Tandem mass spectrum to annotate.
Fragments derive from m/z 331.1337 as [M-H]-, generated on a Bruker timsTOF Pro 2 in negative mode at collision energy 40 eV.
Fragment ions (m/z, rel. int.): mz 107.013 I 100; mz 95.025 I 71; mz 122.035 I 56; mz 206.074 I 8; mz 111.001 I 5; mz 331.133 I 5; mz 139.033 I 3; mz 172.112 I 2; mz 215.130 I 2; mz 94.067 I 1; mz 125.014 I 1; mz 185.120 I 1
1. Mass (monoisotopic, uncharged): 332.1404
2. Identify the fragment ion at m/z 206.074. C12H13ClN-
3. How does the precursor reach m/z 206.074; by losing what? C5H7N3O
4. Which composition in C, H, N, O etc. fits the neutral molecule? C17H21ClN4O
5. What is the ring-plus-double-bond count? 9
6. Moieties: urea; benzene ring; piperidine; pyrazole; aryl chloride
7. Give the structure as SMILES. Cn1cc(NC(=O)N2CCC(C)(c3ccc(Cl)cc3)CC2)cn1
8. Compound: 4-(4-chlorophenyl)-4-methyl-N-(1-methyl-1H-pyrazol-4-yl)piperidine-1-carboxamide
